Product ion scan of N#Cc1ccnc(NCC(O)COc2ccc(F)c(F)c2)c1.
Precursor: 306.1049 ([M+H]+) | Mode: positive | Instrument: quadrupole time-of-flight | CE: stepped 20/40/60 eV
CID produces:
high (above 30% of base peak) | 103.030 132.057 144.057 158.072 176.083 288.095 306.105
mid (5-30%) | 105.046 113.021 115.037 141.052 169.047
Ion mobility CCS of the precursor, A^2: 175.5
